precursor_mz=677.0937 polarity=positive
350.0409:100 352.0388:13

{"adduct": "[2M+Na]+", "neutral_mass": "327.0511", "formula": "C13H14FN3O2S2", "instrument": "Bruker timsTOF Pro 2", "collision_energy": "stepped 20/40/60 eV", "ccs": "244.6"}
